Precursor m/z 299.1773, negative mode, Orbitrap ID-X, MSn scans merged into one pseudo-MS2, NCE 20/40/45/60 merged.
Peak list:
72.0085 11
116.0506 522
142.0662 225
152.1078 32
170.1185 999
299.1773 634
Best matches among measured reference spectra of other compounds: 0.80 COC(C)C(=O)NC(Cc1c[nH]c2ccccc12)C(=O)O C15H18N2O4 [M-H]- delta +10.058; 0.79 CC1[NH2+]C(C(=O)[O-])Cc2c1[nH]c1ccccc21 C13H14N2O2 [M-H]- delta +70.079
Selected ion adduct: [M-H]-
Neutral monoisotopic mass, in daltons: 300.1838
What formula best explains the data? C18H24N2O2
Can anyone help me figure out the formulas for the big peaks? 170.1185 C9H16NO2-, 142.0662 C10H8N-, 116.0506 C8H6N-
Candidate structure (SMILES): O=C(O)C(Cc1c[nH]c2ccccc12)NCC1CCCCC1
Common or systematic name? N-(cyclohexylmethyl)tryptophan
